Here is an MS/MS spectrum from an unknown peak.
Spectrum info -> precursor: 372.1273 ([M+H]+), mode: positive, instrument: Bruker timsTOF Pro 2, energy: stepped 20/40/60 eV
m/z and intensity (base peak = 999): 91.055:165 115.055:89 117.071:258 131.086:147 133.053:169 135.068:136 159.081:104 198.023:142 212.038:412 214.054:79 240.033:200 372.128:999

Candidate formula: C20H21NO4S. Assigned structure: c1(S(C)(=O)=O)ccc2c(c1)N(C(=O)CC1CC1c1ccccc1)CCO2.
